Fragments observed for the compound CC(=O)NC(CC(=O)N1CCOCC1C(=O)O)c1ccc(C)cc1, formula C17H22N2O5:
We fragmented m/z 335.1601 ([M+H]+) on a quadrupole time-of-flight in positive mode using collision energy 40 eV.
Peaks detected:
[84.0445] 3
[86.0607] 7
[91.0550] 8
[93.0704] 3
[115.0553] 9
[117.0708] 30
[119.0862] 8
[120.0819] 99
[130.0504] 16
[145.0658] 100
[162.0923] 16
[234.1113] 4
CCS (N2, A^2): 181.3
